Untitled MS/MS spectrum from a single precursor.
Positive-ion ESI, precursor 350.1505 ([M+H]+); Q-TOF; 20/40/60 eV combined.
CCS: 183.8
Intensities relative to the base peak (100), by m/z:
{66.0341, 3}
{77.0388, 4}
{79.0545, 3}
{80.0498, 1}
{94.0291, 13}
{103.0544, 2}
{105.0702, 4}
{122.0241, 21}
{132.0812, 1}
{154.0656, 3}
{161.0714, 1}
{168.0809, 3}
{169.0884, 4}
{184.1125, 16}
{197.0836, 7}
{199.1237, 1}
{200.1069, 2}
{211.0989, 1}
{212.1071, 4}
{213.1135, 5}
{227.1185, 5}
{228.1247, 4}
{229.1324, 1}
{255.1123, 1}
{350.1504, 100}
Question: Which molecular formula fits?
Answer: C20H19N3O3
Question: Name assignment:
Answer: N-{[2-(3,4-dimethylphenoxy)pyridin-4-yl]methyl}-2-oxo-1,2-dihydropyridine-4-carboxamide
Question: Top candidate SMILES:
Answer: c1(Oc2ccc(C)c(C)c2)cc(CNC(=O)c2cc[nH]c(=O)c2)ccn1
